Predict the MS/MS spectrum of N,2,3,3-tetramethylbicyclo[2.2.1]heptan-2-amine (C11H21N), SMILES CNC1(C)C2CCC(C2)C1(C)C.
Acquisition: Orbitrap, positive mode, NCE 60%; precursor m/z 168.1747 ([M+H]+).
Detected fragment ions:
41.0384 (6)
53.0383 (6)
55.0539 (5)
67.0538 (17)
79.0538 (29)
81.0694 (100)
95.0851 (13)
